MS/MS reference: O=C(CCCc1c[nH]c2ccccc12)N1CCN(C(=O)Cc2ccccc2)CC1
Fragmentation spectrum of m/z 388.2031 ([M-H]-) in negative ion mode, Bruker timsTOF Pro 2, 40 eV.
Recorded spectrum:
strong (>30%): 270.1614
medium (5-30%): 117.0353 201.1033
weak (<5%): 116.0506 130.0663 142.0666 184.0767
Collision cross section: 190.2
